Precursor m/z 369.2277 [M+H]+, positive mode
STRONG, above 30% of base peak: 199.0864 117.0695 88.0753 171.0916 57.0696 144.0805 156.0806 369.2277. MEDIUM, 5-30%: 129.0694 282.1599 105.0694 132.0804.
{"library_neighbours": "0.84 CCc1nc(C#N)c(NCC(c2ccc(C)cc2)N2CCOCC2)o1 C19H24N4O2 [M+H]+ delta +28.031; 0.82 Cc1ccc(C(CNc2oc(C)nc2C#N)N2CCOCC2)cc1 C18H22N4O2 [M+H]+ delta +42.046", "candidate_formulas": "C18H32ClF3N2 (-0.5 ppm), C14H25FN10O (+2.0 ppm), C21H28N4O2 (-2.2 ppm), C14H33FN6S2 (+3.3 ppm), C14H33N4O5P (+4.3 ppm); 21 CHNOPSFCl formulas within 5 ppm", "formula": "C21H28N4O2", "precursor_ion": "C21H29N4O2+", "groups": "tertiary amine, nitrile, benzene ring, morpholine", "smiles": "Cc1ccc(C(CNc2oc(C(C)(C)C)nc2C#N)N2CCOCC2)cc1", "instrument": "Orbitrap ID-X", "collision_energy": "merged NCE 20/30/60"}
